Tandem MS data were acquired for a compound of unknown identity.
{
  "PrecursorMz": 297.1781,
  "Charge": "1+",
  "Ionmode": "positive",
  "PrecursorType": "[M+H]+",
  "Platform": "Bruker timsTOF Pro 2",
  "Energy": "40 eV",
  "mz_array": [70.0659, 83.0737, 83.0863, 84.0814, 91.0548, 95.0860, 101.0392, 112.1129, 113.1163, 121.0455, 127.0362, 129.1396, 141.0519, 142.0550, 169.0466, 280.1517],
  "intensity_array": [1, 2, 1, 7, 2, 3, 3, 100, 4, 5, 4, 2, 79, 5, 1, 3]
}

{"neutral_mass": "296.1700", "precursor_ion": "C16H23F2N2O+", "fragments": "141.0519 C8H7F2+, 112.1129 C7H14N+, 84.0814 C5H10N+", "diagnostic_ions": "84.0814 = tetrahydropyridinium (piperidine type)", "formula": "C16H22F2N2O", "rdbe": "6", "groups": "amide, primary amine, benzene ring, piperidine, aryl fluoride", "smiles": "CC(N)C1CCCN(C(=O)CCc2cccc(F)c2F)C1"}
